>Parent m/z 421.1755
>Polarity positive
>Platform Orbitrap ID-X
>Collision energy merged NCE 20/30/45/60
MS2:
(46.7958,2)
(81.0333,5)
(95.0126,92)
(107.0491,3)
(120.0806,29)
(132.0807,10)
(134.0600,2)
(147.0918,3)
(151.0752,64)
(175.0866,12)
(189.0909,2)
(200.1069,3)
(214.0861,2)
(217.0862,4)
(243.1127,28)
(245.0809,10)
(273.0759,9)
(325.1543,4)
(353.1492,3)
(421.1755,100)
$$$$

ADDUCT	[M+H]+
NEUTRAL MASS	420.1685
PRECURSOR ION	C24H25N2O5+
FRAGMENTS	151.0752 C9H11O2+; 120.0806 C8H10N+; 95.0126 C5H3O2+
DIAGNOSTIC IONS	107.0491 = hydroxybenzyl
FORMULA	C24H24N2O5
RDBE	14
GROUPS	amide, methoxy, benzene ring, furan
SMILES	O(C)c1ccc(CC(=O)Nc2ccc3c(c2)CN(C(=O)c2ccco2)CC3)cc1OC
